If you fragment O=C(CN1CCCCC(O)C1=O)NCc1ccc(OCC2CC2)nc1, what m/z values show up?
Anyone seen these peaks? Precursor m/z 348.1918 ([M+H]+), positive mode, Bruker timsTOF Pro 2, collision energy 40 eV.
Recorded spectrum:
strong (>30%): 108.045 [C6H6NO+] 114.092 [C6H12NO+] 142.087 [C7H12NO2+] 170.082 [C8H12NO3+]
medium (5-30%): 85.066 [C5H9O+] 162.093 [C10H12NO+]
CCS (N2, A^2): 182.2
